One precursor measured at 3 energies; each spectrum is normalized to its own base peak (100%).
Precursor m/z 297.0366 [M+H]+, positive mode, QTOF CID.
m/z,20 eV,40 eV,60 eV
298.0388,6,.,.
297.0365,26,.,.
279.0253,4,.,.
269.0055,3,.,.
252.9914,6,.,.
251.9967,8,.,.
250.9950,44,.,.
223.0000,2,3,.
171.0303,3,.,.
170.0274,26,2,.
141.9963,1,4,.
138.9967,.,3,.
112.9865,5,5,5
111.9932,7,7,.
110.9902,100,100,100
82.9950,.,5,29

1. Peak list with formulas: 250.9950 C10H7N2O2S2+; 170.0274 C7H8NO2S+; 110.9902 C5H3OS+; 82.9950 C4H3S+
2. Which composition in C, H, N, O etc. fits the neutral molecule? C12H12N2O3S2
3. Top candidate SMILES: CCOC(=O)c1csc(CNC(=O)c2ccsc2)n1
4. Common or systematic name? ethyl 2-{[(thiophen-3-yl)formamido]methyl}-1,3-thiazole-4-carboxylate
